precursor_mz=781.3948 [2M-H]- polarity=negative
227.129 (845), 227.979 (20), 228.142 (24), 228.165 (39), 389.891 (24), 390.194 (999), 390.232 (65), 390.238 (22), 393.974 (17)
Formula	C22H25N5O2
Fragments	390.194 C22H24N5O2-
Instrument	Bruker timsTOF Pro 2
Collision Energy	stepped 20/40/60 eV
Ccs	264.9
